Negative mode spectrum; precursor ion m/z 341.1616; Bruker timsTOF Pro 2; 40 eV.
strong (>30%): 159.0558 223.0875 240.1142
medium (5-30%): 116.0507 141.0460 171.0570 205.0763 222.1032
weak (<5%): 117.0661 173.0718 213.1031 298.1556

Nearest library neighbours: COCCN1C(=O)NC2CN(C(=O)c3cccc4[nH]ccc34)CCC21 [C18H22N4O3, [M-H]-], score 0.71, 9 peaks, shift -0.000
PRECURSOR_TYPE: [M-H]-
Identify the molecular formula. C18H22N4O3
Which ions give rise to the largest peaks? 240.1142 C14H14N3O-, 223.0875 C14H11N2O-, 159.0558 C9H7N2O-, 141.0460 C9H5N2-, 116.0507 C8H6N-
Which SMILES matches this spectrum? COCCN1C(=O)NC2CN(C(=O)c3cccc4cc[nH]c34)CCC21
